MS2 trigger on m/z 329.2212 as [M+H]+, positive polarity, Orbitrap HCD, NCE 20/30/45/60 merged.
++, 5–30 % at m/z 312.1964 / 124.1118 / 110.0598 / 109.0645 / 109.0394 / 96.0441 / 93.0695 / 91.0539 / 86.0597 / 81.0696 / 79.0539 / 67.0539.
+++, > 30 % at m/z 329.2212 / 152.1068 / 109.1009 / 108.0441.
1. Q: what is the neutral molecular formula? C20H28N2O2
2. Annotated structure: O=C(CC1CC2CCC(C1)N2)Nc1ccc(OC2CCCC2)cc1
